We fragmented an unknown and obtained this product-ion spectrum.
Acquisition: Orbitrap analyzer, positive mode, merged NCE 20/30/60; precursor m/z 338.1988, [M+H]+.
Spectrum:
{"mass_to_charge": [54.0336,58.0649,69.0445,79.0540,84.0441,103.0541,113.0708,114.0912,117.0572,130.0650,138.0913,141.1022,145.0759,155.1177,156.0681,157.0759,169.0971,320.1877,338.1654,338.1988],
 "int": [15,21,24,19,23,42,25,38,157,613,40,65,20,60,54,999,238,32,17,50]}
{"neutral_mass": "337.1903", "precursor_ion": "C19H24N5O+", "formula": "C19H23N5O", "rdbe": "11", "groups": "alcohol, secondary amine, benzene ring, pyrazole", "smiles": "OC1CC(Cn2cccn2)CC1NCc1ccnn1-c1ccccc1"}
